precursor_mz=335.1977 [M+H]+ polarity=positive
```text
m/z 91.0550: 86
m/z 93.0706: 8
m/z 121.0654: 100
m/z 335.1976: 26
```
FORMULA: C18H26N2O4
PRECURSOR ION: C18H27N2O4+
FRAGMENTS: 121.0654 C8H9O+, 93.0706 C7H9+, 91.0550 C7H7+
GROUPS: amide; methoxy; secondary amine; benzene ring; morpholine
SMILES: COc1ccccc1CN(CC1CCCO1)C(=O)C1CNCCO1
INSTRUMENT: Bruker timsTOF Pro 2
COLLISION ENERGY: 20/40/60 eV combined
CCS: 181.1
